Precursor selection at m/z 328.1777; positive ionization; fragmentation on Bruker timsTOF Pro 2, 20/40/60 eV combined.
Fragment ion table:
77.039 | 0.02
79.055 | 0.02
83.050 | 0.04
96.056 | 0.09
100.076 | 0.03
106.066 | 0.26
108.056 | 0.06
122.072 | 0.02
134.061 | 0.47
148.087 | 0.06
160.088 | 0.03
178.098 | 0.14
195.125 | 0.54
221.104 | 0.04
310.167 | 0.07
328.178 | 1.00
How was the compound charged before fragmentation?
[M+H]+
Elemental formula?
C17H21N5O2
What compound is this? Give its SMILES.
n1ccc(NC2COCCC2NC(=O)Cc2cccnc2C)nc1
